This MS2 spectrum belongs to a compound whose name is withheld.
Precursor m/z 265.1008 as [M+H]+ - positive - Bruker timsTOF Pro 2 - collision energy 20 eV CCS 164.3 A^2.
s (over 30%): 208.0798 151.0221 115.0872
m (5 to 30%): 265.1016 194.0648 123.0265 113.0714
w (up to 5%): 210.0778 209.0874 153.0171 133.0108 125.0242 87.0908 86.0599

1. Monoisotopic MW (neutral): 264.0932
2. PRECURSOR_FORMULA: C13H17N2O2S+
3. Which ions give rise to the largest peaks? 208.0798 C11H14NOS+; 194.0648 C10H12NOS+; 151.0221 C8H7OS+; 133.0108 C8H5S+; 123.0265 C7H7S+; 115.0872 C5H11N2O+; 113.0714 C5H9N2O+
4. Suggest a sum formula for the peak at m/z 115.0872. C5H11N2O+
5. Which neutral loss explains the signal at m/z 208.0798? C2H3NO
6. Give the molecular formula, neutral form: C13H16N2O2S
7. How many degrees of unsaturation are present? 7
8. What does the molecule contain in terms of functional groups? amide, lactam, piperazine, thiophene
9. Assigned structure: CN1CCN(C(=O)C2CC2c2ccsc2)CC1=O
10. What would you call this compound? rac-1-methyl-4-[(1R,2R)-2-(thiophen-3-yl)cyclopropanecarbonyl]piperazin-2-one
